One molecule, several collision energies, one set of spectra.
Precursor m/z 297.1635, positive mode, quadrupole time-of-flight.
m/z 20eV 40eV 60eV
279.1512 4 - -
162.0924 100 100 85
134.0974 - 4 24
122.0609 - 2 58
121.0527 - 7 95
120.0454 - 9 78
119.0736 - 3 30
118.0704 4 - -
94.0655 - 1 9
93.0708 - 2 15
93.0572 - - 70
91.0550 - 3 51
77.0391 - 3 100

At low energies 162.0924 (C10H12NO+) dominates the spectrum; 77.0391 (C6H5+) does so at high energies.
1. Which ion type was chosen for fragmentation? [M+H]+
2. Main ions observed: 162.0924 C10H12NO+, 121.0527 C7H7NO+, 119.0736 C8H9N+, 93.0572 C6H7N+, 91.0550 C7H7+, 77.0391 C6H5+
3. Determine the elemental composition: C15H24N2O2S
4. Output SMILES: Cc1cc(C(=O)NC(C)C(CO)SC)c(C)n1C1CC1
5. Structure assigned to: 1-cyclopropyl-N-[4-hydroxy-3-(methylsulfanyl)butan-2-yl]-2,5-dimethyl-1H-pyrrole-3-carboxamide
